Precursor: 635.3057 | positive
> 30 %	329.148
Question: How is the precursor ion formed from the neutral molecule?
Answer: [2M+Na]+
Question: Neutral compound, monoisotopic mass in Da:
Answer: 306.1580
Question: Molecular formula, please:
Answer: C16H22N2O4
Question: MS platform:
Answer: Bruker timsTOF Pro 2
Question: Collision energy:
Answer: 40 eV
Question: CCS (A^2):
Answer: 236.2
